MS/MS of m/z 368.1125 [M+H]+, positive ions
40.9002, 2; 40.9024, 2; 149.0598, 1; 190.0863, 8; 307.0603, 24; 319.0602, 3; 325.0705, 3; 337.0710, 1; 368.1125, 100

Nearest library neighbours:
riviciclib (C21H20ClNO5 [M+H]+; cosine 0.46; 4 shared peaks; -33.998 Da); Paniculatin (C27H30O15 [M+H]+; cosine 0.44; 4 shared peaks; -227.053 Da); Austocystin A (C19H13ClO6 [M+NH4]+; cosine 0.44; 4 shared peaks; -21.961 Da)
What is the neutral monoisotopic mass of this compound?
367.1056
What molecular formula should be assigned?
C20H17NO6
What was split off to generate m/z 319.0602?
CH7NO
What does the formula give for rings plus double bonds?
13
Which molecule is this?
bicuculline
Suggested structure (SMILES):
CN1CCc2cc3c(cc2C1C1OC(=O)c2c1ccc1c2OCO1)OCO3
Which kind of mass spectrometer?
Orbitrap ID-X
Collision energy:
NCE 20%
